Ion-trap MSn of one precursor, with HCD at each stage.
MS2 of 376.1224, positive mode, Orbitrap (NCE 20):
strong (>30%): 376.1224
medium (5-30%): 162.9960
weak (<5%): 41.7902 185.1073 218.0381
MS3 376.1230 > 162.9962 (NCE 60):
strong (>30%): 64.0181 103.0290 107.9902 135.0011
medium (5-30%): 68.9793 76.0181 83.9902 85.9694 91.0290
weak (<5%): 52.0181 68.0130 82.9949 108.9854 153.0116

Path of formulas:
C20H18N5OS+ -(C13H15N3)-> C7H3N2OS+
Anyone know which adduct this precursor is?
[M+H]+
Proposed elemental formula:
C20H17N5OS
In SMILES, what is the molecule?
C1C(n2c(C3CC3)nc3ccccc32)CN1C(=O)c1ccc2nsnc2c1
